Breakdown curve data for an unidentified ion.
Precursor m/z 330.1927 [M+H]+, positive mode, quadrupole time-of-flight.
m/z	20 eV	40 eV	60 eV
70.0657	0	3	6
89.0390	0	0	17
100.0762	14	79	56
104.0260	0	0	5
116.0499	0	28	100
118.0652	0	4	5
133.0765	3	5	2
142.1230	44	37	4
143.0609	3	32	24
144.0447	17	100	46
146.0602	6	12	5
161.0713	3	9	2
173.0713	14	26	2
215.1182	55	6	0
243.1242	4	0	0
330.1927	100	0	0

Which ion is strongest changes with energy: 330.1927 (C17H24N5O2+) at the low end, 116.0499 (C8H6N+) at the high end.
- Which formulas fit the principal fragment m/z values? 215.1182 C13H15N2O+, 142.1230 C8H16NO+, 116.0499 C8H6N+, 100.0762 C5H10NO+, 89.0390 C7H5+
- Which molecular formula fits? C17H23N5O2
- Output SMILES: CC(CNC(=O)c1ccccc1-n1ccnn1)CN1CCOCC1
